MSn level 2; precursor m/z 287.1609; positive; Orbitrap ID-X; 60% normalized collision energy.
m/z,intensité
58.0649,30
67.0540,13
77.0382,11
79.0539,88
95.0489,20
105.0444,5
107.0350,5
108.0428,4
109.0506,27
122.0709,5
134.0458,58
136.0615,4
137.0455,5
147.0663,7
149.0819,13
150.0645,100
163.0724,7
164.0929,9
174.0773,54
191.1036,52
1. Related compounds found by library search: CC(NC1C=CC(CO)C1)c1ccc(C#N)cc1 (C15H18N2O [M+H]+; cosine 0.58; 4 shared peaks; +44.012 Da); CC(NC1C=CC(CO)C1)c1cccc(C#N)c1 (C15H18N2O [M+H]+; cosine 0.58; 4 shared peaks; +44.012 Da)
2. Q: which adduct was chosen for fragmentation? [M+H]+
3. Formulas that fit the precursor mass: C10H23FN2O6 (-1.4 ppm), C14H18N6O (-2.0 ppm), C11H24F2N2O2S (+3.4 ppm); 9 CHNOPSFCl formulas within 5 ppm
4. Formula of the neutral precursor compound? C14H18N6O
5. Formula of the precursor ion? C14H19N6O+
6. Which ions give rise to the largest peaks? 191.1036 C8H11N6+; 174.0773 C8H8N5+; 150.0645 C5H6N6+; 134.0458 C5H4N5+; 79.0539 C6H7+
7. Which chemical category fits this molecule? Cyclopentyl nucleosides
8. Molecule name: abacavir
9. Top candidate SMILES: Nc1nc(NC2CC2)c2ncn(C3C=CC(CO)C3)c2n1
